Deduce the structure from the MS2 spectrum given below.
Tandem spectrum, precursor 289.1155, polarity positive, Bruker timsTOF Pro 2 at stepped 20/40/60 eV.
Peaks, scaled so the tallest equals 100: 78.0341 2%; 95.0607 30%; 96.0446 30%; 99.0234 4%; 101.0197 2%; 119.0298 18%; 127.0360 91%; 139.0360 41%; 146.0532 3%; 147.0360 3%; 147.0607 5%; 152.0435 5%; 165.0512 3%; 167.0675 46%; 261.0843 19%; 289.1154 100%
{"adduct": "[M+H]+", "formula": "C16H14F2N2O", "groups": "amide; benzene ring; pyridine; aryl fluoride", "smiles": "C1CCC1(C(=O)Nc1ccncc1)c1ccc(F)cc1F"}
